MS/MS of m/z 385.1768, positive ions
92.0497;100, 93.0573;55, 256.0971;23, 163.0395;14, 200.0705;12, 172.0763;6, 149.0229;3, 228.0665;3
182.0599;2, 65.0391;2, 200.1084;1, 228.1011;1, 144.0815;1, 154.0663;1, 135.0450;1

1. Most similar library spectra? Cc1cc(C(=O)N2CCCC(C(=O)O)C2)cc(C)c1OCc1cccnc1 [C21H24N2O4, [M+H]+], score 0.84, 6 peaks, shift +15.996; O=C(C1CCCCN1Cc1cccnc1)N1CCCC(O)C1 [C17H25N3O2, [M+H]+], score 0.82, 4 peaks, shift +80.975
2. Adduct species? [M+H]+
3. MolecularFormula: C21H24N2O5
4. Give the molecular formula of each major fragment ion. 256.0971 C15H14NO3+; 200.0705 C12H10NO2+; 163.0395 C9H7O3+; 93.0573 C6H7N+; 92.0497 C6H6N+
5. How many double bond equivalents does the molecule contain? 11
6. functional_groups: carboxylic acid; amide; benzene ring; pyridine; piperidine
7. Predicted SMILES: CCOc1cc(C(=O)N2CCC(C(=O)O)CC2)ccc1OCc1cccnc1
8. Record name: 1-{3-ethoxy-4-[(pyridin-3-yl)methoxy]benzoyl}piperidine-4-carboxylic acid
9. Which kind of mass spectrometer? Bruker timsTOF Pro 2
10. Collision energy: 40 eV
11. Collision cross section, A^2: 190.4
